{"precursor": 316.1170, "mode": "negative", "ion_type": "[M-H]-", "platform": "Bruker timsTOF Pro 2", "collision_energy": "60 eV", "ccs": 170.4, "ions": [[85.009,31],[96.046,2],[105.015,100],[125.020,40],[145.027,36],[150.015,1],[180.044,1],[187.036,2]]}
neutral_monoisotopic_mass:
317.1239
Determine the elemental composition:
C15H18F3NO3
Which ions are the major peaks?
145.027 C7H4F3-, 125.020 C7H3F2-, 105.015 C7H2F-
Loss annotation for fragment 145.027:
C8H13NO3
What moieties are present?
amide, alcohol, benzene ring, aryl fluoride
Can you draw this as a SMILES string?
O=C(NC1(CCO)CCOCC1)c1ccc(F)c(C(F)F)c1
